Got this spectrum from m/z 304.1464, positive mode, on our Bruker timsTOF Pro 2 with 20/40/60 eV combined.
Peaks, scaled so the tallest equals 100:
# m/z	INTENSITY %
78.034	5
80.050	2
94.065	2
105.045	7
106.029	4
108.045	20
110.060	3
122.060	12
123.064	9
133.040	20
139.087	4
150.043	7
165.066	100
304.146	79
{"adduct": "[M+H]+", "formula": "C16H18FN3O2", "name": "1-[2-(4-fluorophenyl)ethyl]-3-[(6-methoxypyridin-3-yl)methyl]urea", "smiles": "c1(CNC(=O)NCCc2ccc(F)cc2)ccc(OC)nc1"}
